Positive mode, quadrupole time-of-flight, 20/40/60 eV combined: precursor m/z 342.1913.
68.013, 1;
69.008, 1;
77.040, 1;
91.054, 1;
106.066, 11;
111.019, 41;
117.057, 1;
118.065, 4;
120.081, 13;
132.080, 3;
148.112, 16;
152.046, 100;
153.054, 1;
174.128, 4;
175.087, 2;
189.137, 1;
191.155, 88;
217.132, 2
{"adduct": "[M+H]+", "formula": "C18H23N5O2", "fragments": "191.155 C12H19N2+, 152.046 C6H6N3O2+, 148.112 C10H14N+", "smiles": "n1cnc(OC)cc1NC(=O)N1CCN(c2ccccc2)CC1CC"}
